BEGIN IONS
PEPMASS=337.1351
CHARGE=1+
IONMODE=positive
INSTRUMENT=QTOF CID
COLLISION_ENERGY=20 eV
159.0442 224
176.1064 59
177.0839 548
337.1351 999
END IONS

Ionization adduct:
[M+H-CH3OH]+
What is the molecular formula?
C21H21FN2O3
Write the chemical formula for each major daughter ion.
177.0839 C10H10FN2+; 176.1064 C11H14NO+; 159.0442 C10H7O2+
Connectivity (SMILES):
COCc1c(C(=O)N2CCN(c3ccccc3F)CC2)oc2ccccc12
